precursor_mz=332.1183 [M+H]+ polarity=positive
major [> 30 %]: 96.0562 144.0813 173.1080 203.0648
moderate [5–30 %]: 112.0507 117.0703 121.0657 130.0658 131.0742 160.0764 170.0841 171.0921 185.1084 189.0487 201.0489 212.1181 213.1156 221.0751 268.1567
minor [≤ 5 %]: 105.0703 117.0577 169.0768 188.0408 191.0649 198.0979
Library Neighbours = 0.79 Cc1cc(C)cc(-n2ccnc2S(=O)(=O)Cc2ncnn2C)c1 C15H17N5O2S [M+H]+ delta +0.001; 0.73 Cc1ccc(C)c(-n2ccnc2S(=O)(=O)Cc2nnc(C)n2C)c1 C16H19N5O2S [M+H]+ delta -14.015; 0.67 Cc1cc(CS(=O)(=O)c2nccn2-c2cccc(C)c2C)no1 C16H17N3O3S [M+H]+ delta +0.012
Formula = C15H17N5O2S
Fragments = 221.0751 C11H13N2OS+, 203.0648 C11H11N2S+, 201.0489 C11H9N2S+, 189.0487 C10H9N2S+, 173.1080 C11H13N2+, 171.0921 C11H11N2+, 170.0841 C11H10N2+, 96.0562 C4H6N3+
Smiles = Cc1cccc(-n2ccnc2S(=O)(=O)Cc2ncnn2C)c1C
Instrument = Bruker timsTOF Pro 2
Collision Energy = 40 eV
Ccs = 172.8
